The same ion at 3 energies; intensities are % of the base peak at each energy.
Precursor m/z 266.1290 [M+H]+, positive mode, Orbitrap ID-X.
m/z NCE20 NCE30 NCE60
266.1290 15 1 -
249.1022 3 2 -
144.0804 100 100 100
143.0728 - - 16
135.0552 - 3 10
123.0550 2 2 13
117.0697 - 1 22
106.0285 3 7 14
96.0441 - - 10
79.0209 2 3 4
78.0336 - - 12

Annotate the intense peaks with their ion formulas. 144.0804 C10H10N+; 143.0728 C10H9N+; 135.0552 C7H7N2O+; 123.0550 C6H7N2O+; 106.0285 C6H4NO+; 78.0336 C5H4N+. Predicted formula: C16H15N3O. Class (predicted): Indoles and derivatives / Indoles. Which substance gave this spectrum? Nicotredole. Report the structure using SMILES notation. O=C(NCCc1c[nH]c2ccccc12)c1cccnc1.
